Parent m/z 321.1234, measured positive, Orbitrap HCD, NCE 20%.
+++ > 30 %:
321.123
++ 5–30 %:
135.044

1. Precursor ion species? [M+H]+
2. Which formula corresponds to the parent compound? C19H16N2O3
3. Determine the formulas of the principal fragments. 135.044 C8H7O2+
4. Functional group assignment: amide; methoxy; benzene ring; pyridine
5. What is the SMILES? COc1ccccc1C(=O)N1CCn2c1cc1ccccc1c2=O
